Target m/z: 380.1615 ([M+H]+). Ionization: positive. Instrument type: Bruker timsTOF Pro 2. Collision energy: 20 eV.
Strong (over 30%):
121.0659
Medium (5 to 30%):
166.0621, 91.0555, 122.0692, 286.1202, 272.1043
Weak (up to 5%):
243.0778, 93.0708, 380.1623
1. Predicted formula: C21H21N3O4
2. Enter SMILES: COc1ccccc1CNC(=O)c1ccc(=O)n(CCOc2ccccc2)n1
